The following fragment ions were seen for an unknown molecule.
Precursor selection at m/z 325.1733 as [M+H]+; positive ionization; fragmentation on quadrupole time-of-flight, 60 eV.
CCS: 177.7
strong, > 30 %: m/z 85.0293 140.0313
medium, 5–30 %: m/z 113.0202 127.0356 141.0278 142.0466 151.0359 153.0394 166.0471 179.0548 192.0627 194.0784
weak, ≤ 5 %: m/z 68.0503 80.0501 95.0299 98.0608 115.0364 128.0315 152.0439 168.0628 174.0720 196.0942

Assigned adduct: [M+H]+. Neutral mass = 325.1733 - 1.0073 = 324.1660 Da.
Elemental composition C17H22F2N2O2 (+3.4 ppm, RDBE 7), picked from 32 formulas within 10 ppm.
MS2 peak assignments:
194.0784 C11H10F2N+, loss of C6H13NO2
179.0548 C10H7F2N+, loss of C7H16NO2
153.0394 C8H5F2N+, loss of C9H18NO2
142.0466 C7H6F2N+, loss of C10H17NO2
140.0313 C7H4F2N+, loss of C10H19NO2
113.0202 C6H3F2+, loss of C11H20N2O2
85.0293 C4H5O2+, loss of C13H18F2N2
Substructure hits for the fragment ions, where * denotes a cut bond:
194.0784 *CC1CCN(c2ccc(F)c(F)c2)C1
113.0202 *c1ccc(F)c(F)c1
85.0293 *OC1CC1C(*)=O
Compound: C1C(CNC(=O)C2CC2OCC)CCN1c1ccc(F)c(F)c1; Formula: C17H22F2N2O2
